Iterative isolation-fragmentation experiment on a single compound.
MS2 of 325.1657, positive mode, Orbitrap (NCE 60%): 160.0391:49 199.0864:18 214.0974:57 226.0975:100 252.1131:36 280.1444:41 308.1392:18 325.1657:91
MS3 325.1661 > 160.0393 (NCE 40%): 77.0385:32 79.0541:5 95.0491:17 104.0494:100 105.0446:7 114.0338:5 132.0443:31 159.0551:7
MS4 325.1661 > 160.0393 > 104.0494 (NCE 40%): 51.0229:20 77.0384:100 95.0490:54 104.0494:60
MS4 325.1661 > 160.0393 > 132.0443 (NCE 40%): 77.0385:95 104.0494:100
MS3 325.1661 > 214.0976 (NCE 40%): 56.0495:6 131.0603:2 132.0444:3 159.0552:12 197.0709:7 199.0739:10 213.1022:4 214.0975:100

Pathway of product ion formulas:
C18H21N4O2+ -(C6H9NO)-> C12H12N3O+
Adduct: [M+H]+
Which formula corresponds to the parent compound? C18H20N4O2
Proposed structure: CCc1nc(N2CCC(C(N)=O)CC2)c2oc3ccccc3c2n1
